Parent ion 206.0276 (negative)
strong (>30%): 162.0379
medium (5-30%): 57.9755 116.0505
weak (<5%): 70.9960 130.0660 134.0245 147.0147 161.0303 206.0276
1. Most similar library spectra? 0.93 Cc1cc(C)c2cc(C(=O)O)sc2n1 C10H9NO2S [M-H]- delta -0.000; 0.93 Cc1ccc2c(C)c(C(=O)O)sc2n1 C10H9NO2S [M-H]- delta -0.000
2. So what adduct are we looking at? [M-H]-
3. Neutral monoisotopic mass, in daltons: 207.0354
4. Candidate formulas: C10H9NO2S (-2.5 ppm), C7H7F2NO4 (+2.7 ppm), C8H3F2N5 (-3.7 ppm), C5H9F4NOS (+3.8 ppm); 6 CHNOPSFCl formulas within 5 ppm
5. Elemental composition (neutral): C10H9NO2S
6. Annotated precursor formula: C10H8NO2S-
7. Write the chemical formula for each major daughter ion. 162.0379 C9H8NS-, 161.0303 C9H7NS-
8. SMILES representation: OC(=O)c1sc2nccc(C)c2c1C
9. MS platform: Orbitrap ID-X, MSn scans merged into one pseudo-MS2
10. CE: NCE 15/20/40/60 merged
